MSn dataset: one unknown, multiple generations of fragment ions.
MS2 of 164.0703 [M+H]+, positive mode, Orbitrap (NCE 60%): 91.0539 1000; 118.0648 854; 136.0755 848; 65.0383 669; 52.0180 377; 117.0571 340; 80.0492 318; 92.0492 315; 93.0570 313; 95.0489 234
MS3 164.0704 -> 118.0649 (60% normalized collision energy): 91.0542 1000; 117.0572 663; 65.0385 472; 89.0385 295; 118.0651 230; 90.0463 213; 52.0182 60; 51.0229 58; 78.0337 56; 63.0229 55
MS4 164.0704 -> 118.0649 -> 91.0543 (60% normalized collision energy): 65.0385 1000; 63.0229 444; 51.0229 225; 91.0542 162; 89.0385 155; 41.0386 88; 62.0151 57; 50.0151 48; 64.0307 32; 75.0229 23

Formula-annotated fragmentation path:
C9H10NO2+ -(CH2O2)-> C8H8N+ -(CHN)-> C7H7+
- So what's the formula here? C9H9NO2
- Candidate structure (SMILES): O=C(O)c1cncc(C2CC2)c1
- Compound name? 5-cyclopropylnicotinic acid
